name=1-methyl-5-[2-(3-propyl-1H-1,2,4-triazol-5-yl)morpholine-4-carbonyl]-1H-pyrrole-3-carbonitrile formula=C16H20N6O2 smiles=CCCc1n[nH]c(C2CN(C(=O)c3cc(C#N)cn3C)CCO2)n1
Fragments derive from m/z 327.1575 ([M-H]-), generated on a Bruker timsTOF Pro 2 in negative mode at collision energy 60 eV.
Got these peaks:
78.035 10
91.030 49
95.050 45
103.031 81
105.046 100
107.048 2
123.081 3
124.088 20
136.088 7
138.066 2
148.075 3
149.081 3
150.068 6
